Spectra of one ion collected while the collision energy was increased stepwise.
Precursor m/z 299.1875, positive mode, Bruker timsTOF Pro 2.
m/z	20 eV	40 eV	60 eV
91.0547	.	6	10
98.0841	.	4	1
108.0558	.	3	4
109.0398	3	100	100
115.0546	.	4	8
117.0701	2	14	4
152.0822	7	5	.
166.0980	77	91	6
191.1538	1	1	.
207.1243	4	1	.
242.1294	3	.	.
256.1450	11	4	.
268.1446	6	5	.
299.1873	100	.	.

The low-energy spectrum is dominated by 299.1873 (C17H23N4O+), the high-energy spectrum by 109.0398 (C5H5N2O+).
1. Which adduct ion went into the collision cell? [M+H]+
2. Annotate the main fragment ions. 256.1450 C15H18N3O+, 166.0980 C8H12N3O+, 117.0701 C9H9+, 109.0398 C5H5N2O+
3. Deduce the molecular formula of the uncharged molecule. C17H22N4O
4. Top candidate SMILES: c1ccccc1CC1CN(C(=O)c2cc(C)[nH]n2)CCN1C
5. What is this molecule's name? 2-benzyl-1-methyl-4-(3-methyl-1H-pyrazole-5-carbonyl)piperazine
